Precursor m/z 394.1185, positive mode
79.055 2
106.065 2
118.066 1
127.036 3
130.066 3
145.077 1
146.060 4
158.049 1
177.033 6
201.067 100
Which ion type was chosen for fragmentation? [M+H]+. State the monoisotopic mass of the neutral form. 393.1100. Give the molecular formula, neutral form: C19H15F4N3O2. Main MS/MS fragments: 201.067 C11H9N2O2+; 177.033 C8H5F4+. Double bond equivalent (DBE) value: 12. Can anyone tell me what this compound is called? 1-(4-methylphenyl)-5-oxo-N-[2,2,2-trifluoro-1-(4-fluorophenyl)ethyl]-2,5-dihydro-1H-pyrazole-3-carboxamide. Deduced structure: Cc1ccc(-n2[nH]c(C(=O)NC(c3ccc(F)cc3)C(F)(F)F)cc2=O)cc1. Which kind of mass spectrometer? Bruker timsTOF Pro 2. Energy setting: 40 eV. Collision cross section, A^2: 196.8.
